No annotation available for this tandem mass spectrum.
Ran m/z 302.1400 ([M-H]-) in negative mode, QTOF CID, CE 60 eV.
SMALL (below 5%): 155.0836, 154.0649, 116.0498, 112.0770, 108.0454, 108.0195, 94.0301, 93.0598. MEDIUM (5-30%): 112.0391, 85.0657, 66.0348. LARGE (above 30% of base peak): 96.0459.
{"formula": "C17H21NO4", "smiles": "O=C(O)c1ccccc1C1CCN(C(=O)C2CC(O)C2)CC1"}
